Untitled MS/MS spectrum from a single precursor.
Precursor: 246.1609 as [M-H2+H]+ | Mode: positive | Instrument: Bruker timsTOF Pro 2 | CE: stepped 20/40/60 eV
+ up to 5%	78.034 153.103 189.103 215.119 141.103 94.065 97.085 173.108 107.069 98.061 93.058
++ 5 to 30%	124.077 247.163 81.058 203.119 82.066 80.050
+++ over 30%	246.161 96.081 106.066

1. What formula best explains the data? C14H21N3O
2. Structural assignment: C(Cc1ccccn1)NC(=O)CC1CCN(C)C1
